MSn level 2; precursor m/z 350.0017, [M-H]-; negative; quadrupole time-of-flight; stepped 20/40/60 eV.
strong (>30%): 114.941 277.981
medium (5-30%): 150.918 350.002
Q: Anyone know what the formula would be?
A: C13H15Cl2NO4S
Q: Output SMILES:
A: s1c(Cl)cc(C(=O)N(CCC(=O)O)CC2CCCO2)c1Cl
